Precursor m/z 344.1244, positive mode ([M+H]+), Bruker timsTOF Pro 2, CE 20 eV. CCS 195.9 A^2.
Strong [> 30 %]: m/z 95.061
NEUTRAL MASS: 343.1168
FORMULA: C17H17N3O5
FRAGMENTS: 95.061 C5H7N2+
GROUPS: ester; methoxy; benzene ring; pyrazole
SMILES: c1(C(=O)OCc2cnn(C)c2)cc(-c2cc(OC)ccc2OC)on1
